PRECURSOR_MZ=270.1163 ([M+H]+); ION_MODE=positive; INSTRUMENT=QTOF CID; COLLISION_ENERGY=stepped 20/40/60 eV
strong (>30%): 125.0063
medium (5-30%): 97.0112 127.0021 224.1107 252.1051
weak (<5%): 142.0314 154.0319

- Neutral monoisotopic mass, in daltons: 269.1086
- Which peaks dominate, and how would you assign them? 252.1051 C13H18NO2S+, 224.1107 C12H18NOS+, 125.0063 C6H5OS+
- Formula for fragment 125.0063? C6H5OS+
- Give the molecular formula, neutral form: C13H19NO3S
- Can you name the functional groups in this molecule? carboxylic acid, amide, thiophene
- Elucidated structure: CCC(CC)(CNC(=O)c1sccc1C)C(=O)O
- Molecule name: 2-ethyl-2-{[(3-methylthiophen-2-yl)formamido]methyl}butanoic acid
